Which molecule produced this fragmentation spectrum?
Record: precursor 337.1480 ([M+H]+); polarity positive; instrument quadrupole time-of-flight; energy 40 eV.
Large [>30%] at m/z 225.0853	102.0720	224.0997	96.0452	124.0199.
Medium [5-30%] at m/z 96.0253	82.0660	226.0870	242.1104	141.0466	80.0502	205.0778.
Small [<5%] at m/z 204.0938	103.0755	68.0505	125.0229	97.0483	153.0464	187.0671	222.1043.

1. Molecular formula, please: C16H18F2N4O2
2. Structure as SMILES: Cc1oncc1CN1CC(F)CC1CNC(=O)c1ccc(F)cn1
